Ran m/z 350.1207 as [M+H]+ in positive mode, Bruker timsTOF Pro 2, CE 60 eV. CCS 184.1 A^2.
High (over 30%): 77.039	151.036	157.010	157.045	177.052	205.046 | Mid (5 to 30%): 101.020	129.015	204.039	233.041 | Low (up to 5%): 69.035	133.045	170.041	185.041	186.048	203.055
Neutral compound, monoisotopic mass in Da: 349.1126. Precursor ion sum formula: C18H18F2NO4+. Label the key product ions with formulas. 233.041 C13H7F2O2+, 205.046 C12H7F2O+, 204.039 C12H6F2O+, 203.055 C12H7F2N+, 177.052 C11H7F2+, 157.010 C7H3F2O2+, 129.015 C6H3F2O+, 101.020 C5H3F2+. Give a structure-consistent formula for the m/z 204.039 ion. C12H6F2O+. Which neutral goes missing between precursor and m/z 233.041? C5H11NO2. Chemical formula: C18H17F2NO4. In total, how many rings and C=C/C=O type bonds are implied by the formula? 10. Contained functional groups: amide; alcohol; benzene ring; aryl fluoride. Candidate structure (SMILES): CN(C(=O)c1cc(F)c(Oc2ccccc2)c(F)c1)C1COCC1O.
